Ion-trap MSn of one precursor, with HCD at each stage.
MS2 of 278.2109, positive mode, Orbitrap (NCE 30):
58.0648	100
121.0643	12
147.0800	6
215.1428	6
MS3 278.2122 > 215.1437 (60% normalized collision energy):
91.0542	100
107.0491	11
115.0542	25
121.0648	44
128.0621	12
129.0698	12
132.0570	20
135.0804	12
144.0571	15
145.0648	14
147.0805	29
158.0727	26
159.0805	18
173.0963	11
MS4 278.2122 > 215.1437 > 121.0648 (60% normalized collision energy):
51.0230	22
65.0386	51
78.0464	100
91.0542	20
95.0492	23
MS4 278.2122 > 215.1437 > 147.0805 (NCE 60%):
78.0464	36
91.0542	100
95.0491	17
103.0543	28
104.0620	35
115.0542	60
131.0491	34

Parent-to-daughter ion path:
C17H28NO2+ -(C2H9NO)-> C15H19O+ -(C7H10)-> C8H9O+
C17H28NO2+ -(C2H9NO)-> C15H19O+ -(C5H8)-> C10H11O+
Adduct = [M+H]+
Formula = C17H27NO2
Smiles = COc1ccc(C(CN(C)C)C2(O)CCCCC2)cc1
Name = venlafaxine
